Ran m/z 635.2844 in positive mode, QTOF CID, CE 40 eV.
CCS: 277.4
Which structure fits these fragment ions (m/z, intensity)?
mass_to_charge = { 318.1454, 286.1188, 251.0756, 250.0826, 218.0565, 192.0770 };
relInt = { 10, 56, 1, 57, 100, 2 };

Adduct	[2M+H]+
Formula	C16H19N3O4
Groups	ester, amide, methoxy, benzene ring, pyrazole
Smiles	COC(=O)c1n[nH]c2ccc(NC(=O)COC3CCCC3)cc12
